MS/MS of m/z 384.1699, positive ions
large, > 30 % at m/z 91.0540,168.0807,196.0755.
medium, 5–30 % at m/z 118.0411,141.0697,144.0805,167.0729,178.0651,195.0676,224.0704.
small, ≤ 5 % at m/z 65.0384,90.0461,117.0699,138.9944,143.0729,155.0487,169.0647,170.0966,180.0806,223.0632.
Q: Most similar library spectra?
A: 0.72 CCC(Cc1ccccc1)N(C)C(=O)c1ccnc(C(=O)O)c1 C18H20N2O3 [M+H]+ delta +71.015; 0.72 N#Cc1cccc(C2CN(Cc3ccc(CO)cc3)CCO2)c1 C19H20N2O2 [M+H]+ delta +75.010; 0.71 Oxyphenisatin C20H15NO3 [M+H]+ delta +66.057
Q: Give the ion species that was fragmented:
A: [M+H]+
Q: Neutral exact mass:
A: 383.1634
Q: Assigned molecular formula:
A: C24H21N3O2
Q: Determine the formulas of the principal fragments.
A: 224.0704 C14H10NO2+, 196.0755 C13H10NO+, 195.0676 C13H9NO+, 178.0651 C13H8N+, 168.0807 C12H10N+, 167.0729 C12H9N+, 144.0805 C10H10N+, 91.0540 C7H7+
Q: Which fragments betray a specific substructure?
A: 91.0540 = benzyl/tropylium
Q: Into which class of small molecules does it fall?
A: Organoheterocyclic compounds > Indoles and derivatives > Indoles
Q: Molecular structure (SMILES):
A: O=C(NCCc1c[nH]c2ccccc12)c1cc2occc2n1Cc1ccccc1
Q: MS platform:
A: Orbitrap ID-X
Q: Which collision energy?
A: 60% (normalized)
